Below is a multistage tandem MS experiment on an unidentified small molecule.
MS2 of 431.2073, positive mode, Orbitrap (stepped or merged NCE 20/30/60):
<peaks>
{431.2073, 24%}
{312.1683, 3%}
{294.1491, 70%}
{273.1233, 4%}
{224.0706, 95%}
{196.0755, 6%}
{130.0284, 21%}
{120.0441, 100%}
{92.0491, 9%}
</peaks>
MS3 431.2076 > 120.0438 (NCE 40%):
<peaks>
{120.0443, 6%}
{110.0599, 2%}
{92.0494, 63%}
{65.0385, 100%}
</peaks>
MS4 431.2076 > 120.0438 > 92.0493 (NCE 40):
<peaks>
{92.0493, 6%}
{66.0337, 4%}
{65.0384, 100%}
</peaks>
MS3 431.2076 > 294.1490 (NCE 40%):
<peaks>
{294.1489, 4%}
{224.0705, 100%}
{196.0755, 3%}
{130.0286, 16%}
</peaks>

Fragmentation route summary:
C25H27N4O3+ -(C18H21N3O2)-> C7H6NO+ -(CO)-> C6H6N+
C25H27N4O3+ -(C6H7N3O)-> C19H20NO2+
Adduct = [M+H]+
Formula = C25H26N4O3
Smiles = CCCCCOc1ccc(C2Nc3ccccc3C(=O)N2NC(=O)c2ccncc2)cc1
